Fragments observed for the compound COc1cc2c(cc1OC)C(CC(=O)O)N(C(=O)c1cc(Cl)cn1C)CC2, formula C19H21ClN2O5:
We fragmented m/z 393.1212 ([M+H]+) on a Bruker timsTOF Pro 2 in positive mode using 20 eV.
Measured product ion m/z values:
30-100%	142.006 [C6H5ClNO+], 216.103 [C13H14NO2+], 333.101 [C17H18ClN2O3+], 375.112 [C19H20ClN2O4+]
5-30%	192.103 [C11H14NO2+], 217.100, 234.113 [C13H16NO3+], 260.093 [C14H14NO4+], 349.133 [C18H22ClN2O3+]
0-5%	236.092 [C12H14NO4+], 393.122 [C19H22ClN2O5+]
Collision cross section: 195.1
